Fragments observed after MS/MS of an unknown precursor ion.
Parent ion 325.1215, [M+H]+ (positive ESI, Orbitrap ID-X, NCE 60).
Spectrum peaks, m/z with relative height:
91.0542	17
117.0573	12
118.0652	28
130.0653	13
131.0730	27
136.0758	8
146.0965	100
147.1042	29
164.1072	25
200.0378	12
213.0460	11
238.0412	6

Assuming [M+H]+, subtracting the adduct gives 325.1215 - 1.0073 = 324.1142 Da for the neutral.
Note: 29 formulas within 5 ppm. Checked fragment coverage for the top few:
C15H20N2O4S -0.5 ppm, 100%
C16H13FN6O +2.3 ppm, 100%
C9H21N6O3PS +2.7 ppm, 95%
C15H20N2O4S and C16H13FN6O tie on the fragments. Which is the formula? C15H20N2O4S (-0.5 ppm, RDBE 7).
Reading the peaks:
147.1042 C10H13N+, loss of C5H8NO4S
146.0965 C10H12N+, loss of C5H9NO4S
131.0730 C9H9N+, loss of C6H12NO4S
118.0652 C8H8N+, loss of C7H13NO4S
91.0542 C7H7+, loss of C8H14N2O4S; benzyl/tropylium
The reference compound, CN1CCCc2ccc(S(=O)(=O)NC(=O)C3(C)COC3)cc21, has the formula C15H20N2O4S.
